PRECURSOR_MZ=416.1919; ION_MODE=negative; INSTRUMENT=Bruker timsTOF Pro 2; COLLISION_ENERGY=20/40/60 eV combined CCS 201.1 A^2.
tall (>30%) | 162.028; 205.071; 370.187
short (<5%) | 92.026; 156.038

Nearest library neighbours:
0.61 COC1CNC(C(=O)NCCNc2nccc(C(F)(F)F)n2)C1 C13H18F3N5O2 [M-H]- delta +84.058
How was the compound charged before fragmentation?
[M+HCOO]-
Give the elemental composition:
C17H24F3N5O
Best-matching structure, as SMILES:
NC1C2CCCC1CC(C(=O)NCCNc1nccc(C(F)(F)F)n1)C2
